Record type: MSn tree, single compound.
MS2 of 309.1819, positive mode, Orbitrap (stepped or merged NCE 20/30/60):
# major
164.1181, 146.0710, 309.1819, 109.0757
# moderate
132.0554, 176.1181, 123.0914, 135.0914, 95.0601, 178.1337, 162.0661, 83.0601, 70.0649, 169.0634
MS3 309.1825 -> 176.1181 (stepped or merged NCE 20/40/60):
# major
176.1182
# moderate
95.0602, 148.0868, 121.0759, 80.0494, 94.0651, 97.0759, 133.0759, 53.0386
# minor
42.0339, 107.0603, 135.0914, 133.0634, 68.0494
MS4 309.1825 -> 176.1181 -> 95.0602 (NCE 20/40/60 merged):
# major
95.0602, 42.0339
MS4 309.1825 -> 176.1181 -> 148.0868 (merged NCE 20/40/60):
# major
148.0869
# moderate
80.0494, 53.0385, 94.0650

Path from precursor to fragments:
C17H21N6+ -(C7H7N3)-> C10H14N3+ -(C5H7N)-> C5H7N2+
C17H21N6+ -(C7H7N3)-> C10H14N3+ -(C2H4)-> C8H10N3+
Adduct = [M+H]+
Formula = C17H20N6
Smiles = Cn1cncc1C1CCN(Cc2ccnc3nccnc23)CC1
